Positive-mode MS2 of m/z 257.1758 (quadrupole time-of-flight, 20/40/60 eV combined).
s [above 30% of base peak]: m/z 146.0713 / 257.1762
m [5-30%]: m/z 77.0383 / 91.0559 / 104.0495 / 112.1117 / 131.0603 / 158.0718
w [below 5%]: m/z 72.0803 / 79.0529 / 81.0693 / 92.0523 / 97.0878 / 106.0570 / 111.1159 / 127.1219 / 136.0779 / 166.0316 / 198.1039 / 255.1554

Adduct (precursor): [M+H-CH3OH]+. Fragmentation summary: 146.0713 C8H8N3+, 112.1117 C7H14N+, 77.0383 C6H5+. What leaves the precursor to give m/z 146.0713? C7H13N. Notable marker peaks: 77.0383 = phenyl. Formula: C16H24N4O. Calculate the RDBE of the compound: 7. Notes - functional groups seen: methoxy; secondary amine; benzene ring. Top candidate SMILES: COC(CNCc1nncn1-c1ccccc1)CC(C)C.
